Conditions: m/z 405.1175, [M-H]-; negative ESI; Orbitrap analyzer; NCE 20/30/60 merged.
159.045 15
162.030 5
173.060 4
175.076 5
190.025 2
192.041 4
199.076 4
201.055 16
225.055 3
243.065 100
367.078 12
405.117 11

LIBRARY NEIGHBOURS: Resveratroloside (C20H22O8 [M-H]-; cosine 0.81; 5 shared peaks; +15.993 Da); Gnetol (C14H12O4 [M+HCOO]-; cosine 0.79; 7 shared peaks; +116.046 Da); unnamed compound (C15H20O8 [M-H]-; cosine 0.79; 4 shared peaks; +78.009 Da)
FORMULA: C20H22O9
FRAGMENTS: 243.065 C14H11O4-; 201.055 C12H9O3-; 159.045 C10H7O2-
SMILES: c1(O)cc(C=Cc2ccc(O)c(O)c2)cc(OC2OC(CO)C(O)C(O)C2O)c1
NAME: Astringin
